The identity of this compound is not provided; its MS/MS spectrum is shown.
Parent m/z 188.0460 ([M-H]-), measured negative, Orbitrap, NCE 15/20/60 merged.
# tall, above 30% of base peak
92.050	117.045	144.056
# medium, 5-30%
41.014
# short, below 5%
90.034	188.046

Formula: C9H7N3O2
Smiles: OC(=O)c1cnn(-c2ccccc2)n1
